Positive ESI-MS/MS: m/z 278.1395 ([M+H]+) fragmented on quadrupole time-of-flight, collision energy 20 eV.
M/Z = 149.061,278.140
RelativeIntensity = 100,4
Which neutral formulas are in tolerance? C8H19N7O2S (+0.5 ppm), C15H19NO4 (+2.9 ppm), C6H18F3N7S (+9.3 ppm); 16 CHNOPSFCl formulas within 10 ppm
Identify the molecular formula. C15H19NO4
Write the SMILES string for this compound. CN(Cc1ccc2c(c1)OCCO2)CC1(C(=O)O)CC1
